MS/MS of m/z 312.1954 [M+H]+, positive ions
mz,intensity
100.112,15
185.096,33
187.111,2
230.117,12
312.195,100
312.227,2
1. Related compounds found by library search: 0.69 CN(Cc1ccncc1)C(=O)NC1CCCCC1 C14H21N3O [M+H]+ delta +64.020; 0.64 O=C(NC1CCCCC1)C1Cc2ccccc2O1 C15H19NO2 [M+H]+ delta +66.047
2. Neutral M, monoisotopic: 311.1885
3. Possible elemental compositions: C10H23F2N7O2 (0.0 ppm), C20H25NO2 (-1.3 ppm), C15H26ClN5 (+1.4 ppm), C12H27ClFN5O (-2.2 ppm); 12 CHNOPSFCl formulas within 5 ppm
4. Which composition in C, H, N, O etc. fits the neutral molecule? C20H25NO2
5. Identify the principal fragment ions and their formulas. 230.117 C14H16NO2+, 185.096 C13H13O+, 100.112 C6H14N+
6. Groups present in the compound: amide, methoxy, benzene ring
7. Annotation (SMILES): COc1ccc2cc(C(C)C(=O)NC3CCCCC3)ccc2c1
8. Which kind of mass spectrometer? Orbitrap ID-X
9. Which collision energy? NCE 20%
